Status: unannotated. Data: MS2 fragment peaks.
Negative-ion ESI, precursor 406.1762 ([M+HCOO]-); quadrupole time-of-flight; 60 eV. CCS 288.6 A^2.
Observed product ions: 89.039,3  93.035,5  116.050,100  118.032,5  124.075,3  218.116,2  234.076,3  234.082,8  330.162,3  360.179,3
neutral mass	361.1790
precursor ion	C23H24N3O4-
fragments	234.082 C15H10N2O-; 116.050 C8H6N-; 93.035 C6H5O-; 89.039 C7H5-
formula	C22H23N3O2
rdbe	13
groups	amide, benzene ring, pyridine, piperidine
smiles	CC1CCN(C(=O)c2ccc(NC(=O)c3cc4ccccn4c3)cc2)CC1
